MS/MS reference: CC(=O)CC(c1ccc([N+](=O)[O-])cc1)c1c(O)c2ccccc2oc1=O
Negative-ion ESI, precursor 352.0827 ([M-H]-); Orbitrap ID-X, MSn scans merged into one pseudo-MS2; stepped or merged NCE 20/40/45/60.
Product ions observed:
41.003: 0.14 = C2HO-, 45.993: 0.02 = NO2-, 89.039: 0.13, 116.027: 0.05 = C8H4O-, 117.034: 0.97 = C8H5O-,
145.029: 1.00 = C9H5O2-, 161.024: 0.49 = C9H5O3-, 265.050: 0.35 = C16H9O4-, 295.048: 0.12 = C16H9NO5-, 352.081: 0.50 = C19H14NO6-
